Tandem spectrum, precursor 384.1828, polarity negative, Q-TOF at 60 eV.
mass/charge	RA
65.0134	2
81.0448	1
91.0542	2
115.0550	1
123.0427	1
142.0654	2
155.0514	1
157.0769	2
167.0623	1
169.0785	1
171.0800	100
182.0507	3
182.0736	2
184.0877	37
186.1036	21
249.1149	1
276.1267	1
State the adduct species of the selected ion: [M-H]-. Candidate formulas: C19H28FNO6 (0.0 ppm), C23H23N5O (-0.5 ppm), C13H29FN5O5P (+2.7 ppm), C17H25F2N5O3 (-6.4 ppm); 63 CHNOPSFCl formulas within 10 ppm. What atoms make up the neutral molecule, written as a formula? C23H23N5O. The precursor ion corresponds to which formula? C23H22N5O-. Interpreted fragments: 186.1036 C11H12N3-; 184.0877 C11H10N3-. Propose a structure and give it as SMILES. Cc1ccccc1-c1cc(NC(=O)c2cnn(Cc3ccccc3)c2C)n(C)n1.
